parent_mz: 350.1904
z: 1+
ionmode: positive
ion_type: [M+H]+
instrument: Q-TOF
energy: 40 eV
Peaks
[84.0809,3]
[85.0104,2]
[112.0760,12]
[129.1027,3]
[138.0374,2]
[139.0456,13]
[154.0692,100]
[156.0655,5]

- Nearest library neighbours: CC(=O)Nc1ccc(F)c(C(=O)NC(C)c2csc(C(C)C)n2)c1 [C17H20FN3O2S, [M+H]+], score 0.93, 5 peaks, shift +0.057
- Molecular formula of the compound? C18H27N3O2S
- Ion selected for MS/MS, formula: C18H28N3O2S+
- Fingerprint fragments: 84.0809 = tetrahydropyridinium (piperidine type)
- In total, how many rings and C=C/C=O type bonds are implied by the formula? 7
- Proposed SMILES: CC(C)c1nc(C(C)NC(=O)C2CCN(C(=O)C3CC3)CC2)cs1
